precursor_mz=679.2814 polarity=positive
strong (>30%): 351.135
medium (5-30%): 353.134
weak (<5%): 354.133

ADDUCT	[2M+Na]+
NEUTRAL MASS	328.1457
FORMULA	C15H24N2O4S
INSTRUMENT	Bruker timsTOF Pro 2
COLLISION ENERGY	20 eV
CCS	244.1
